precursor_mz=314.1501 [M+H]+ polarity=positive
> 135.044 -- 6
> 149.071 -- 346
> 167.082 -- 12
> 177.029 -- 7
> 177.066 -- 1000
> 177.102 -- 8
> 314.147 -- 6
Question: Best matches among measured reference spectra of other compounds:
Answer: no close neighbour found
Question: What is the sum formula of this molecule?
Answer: C17H19N3O3
Question: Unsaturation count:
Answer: 10
Question: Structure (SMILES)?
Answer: c1(NC(=O)Cn2nc(C3CC3)ccc2=O)ccccc1OCC
Question: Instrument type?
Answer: Orbitrap ID-X
Question: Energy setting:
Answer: NCE 20%
